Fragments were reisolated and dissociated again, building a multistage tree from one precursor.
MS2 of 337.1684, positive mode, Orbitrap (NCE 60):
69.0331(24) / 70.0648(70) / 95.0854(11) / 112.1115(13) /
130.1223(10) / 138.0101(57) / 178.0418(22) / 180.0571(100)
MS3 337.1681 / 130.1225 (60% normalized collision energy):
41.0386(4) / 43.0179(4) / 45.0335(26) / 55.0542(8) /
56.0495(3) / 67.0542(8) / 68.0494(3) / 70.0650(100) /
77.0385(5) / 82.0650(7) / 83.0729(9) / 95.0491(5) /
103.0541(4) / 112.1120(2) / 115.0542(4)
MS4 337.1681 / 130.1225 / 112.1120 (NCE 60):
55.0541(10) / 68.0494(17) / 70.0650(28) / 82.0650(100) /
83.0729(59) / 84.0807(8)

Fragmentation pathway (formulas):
C18H26ClN2O2+, minus C11H10ClNO gives C7H16NO+, minus H2O gives C7H14N+
Question: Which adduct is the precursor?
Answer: [M+H]+
Question: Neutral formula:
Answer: C18H25ClN2O2
Question: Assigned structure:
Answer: CC(O)CC1CCCN1C(=O)C1CCN(c2ccccc2Cl)C1
